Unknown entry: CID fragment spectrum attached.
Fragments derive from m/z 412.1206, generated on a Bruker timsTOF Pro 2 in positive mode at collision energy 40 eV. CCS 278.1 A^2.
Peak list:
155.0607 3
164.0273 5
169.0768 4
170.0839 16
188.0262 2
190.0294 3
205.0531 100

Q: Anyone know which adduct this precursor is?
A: [M+H]+
Q: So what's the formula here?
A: C17H22ClN5O3S
Q: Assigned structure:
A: Cn1ccc(C(NC(=O)N2CCC(S(N)(=O)=O)CC2)c2ccc(Cl)cc2)n1
